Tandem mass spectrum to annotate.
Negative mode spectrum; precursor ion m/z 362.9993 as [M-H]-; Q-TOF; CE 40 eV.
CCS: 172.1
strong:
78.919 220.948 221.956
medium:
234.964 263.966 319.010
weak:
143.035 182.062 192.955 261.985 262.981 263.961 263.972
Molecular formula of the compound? C15H13BrN2O4
Predicted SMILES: O=C(O)CN(C(=O)c1cc(=O)c2cc(Br)ccc2[nH]1)C1CC1
